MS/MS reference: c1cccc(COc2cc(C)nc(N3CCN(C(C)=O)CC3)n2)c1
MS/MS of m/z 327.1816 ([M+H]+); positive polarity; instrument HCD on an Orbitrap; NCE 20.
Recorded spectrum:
91.0541 1.00
235.1193 0.10
285.1717 0.06
327.1818 0.41
